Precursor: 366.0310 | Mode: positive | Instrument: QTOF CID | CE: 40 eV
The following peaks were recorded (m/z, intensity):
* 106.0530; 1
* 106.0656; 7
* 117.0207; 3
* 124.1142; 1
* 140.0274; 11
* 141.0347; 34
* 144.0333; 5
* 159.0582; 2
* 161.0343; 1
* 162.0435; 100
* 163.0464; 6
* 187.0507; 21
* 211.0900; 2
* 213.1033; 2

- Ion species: [M+H]+
- Molecular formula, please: C15H12ClN3O4S
- Exercise: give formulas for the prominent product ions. 106.0656 C7H8N+
- SMILES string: c1(NS(=O)(=O)c2ccc3[nH]c(=O)c(=O)[nH]c3c2)ccc(C)c(Cl)c1
